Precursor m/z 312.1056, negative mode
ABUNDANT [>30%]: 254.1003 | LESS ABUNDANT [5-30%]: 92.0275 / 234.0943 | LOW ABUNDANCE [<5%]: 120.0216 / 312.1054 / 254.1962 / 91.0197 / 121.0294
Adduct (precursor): [M-H]-. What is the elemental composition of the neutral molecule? C15H17F2NO4. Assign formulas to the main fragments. 254.1003 C13H14F2NO2-; 120.0216 C7H4O2-. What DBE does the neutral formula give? 7. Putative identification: 2-{4-[4-(difluoromethyl)piperidine-1-carbonyl]phenoxy}acetic acid. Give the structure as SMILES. O=C(O)COc1ccc(C(=O)N2CCC(C(F)F)CC2)cc1. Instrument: Bruker timsTOF Pro 2. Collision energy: 20/40/60 eV combined. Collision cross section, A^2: 182.5.
